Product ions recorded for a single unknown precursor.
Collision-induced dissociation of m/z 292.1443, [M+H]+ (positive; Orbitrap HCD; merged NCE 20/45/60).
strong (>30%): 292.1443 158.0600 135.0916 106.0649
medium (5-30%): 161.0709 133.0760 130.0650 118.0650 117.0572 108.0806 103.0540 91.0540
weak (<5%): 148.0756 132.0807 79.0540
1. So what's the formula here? C18H17N3O
2. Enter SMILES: Cc1cccc2cc(C(=O)N3CCc4ncccc4C3)[nH]c12
